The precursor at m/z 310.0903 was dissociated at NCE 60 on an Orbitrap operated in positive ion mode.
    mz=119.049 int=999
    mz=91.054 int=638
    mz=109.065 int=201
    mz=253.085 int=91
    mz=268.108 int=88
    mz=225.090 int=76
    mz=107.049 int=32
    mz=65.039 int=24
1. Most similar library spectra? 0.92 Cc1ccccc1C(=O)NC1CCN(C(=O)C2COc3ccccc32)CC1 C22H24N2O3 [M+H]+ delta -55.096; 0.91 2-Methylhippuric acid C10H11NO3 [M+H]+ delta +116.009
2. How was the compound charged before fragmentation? [M+H-H2O]+
3. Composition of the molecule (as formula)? C18H17NO3S
4. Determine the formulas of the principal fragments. 119.049 C8H7O+; 107.049 C7H7O+; 91.054 C7H7+
5. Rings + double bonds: 11
6. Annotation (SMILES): c1cccc(C)c1C(=O)NCC(O)c1ccc(-c2ccsc2)o1
